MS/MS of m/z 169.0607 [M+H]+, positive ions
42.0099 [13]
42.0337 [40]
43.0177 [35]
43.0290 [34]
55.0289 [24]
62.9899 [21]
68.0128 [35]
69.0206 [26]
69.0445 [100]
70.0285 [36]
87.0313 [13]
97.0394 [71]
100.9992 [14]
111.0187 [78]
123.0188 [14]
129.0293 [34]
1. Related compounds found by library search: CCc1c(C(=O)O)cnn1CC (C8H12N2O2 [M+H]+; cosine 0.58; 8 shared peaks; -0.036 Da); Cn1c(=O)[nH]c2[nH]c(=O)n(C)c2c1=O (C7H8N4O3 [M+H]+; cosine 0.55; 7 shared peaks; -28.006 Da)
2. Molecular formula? C7H8N2O3
3. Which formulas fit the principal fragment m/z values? 129.0293 C4H5N2O3+, 111.0187 C4H3N2O2+, 97.0394 C4H5N2O+, 69.0445 C3H5N2+, 43.0177 C2H3O+
4. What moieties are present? carboxylic acid, pyrazole
5. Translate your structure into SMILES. O=C(O)c1cnn2c1OCCC2
6. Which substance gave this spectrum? 6,7-DIHYDRO-5H-PYRAZOLO[5,1-B][1,3]OXAZINE-3-CARBOXYLIC ACID
7. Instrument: Orbitrap ID-X
8. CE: NCE 60%
